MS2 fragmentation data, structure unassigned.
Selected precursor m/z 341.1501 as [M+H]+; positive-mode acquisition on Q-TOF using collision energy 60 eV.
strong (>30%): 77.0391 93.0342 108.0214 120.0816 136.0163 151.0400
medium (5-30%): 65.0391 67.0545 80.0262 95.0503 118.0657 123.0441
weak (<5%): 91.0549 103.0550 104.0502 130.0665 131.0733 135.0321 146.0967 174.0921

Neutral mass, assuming [M+H]+: 341.1501 - 1.0073 = 340.1428 Da.
Candidates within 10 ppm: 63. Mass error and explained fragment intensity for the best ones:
C12H20N8O2S -0.5 ppm, 100%
C19H20N2O4 +1.5 ppm, 100%
C16H21FN2O5 -1.8 ppm, 100%
C14H21ClN6O2 +4.0 ppm, 100%
Tied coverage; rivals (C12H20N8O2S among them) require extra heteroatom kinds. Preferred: C19H20N2O4, +1.5 ppm, RDBE 11.
Interpretation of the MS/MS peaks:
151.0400 C8H7O3+, loss of C11H14N2O
120.0816 C8H10N+, loss of C11H11NO4
108.0214 C6H4O2+, loss of C13H17N2O2
93.0342 C6H5O+, loss of C13H16N2O3
77.0391 C6H5+, loss of C13H16N2O4; phenyl
Product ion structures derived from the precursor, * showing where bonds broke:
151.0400 *C(=O)c1cccc(OC)c1O
120.0816 *C(C)N(*)c1ccccc1
108.0214 *Oc1cccc(*)c1O
93.0342 *c1cccc(*)c1O
We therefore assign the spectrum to C1(=O)C(NC(=O)c2cccc(OC)c2O)CC(C)N1c1ccccc1, a compound of formula C19H20N2O4.
